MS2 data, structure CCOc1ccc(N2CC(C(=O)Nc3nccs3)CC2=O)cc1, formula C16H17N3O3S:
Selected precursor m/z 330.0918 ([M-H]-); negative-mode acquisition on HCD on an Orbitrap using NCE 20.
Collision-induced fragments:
dominant, over 30%:
330.091
intermediate, 5 to 30%:
181.007
minor, up to 5%:
99.002 218.081
